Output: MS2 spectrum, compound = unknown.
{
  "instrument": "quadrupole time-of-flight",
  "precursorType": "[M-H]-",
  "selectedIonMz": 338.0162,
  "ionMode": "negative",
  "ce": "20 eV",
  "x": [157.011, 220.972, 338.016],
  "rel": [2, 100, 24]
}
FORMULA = C11H11F2NO7S
NAME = (2S,3S)-2-(2,2-difluoro-1,3-dioxaindane-5-sulfonamido)-3-hydroxybutanoic acid
SMILES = OC(C)C(NS(=O)(=O)c1ccc2c(c1)OC(F)(F)O2)C(=O)O
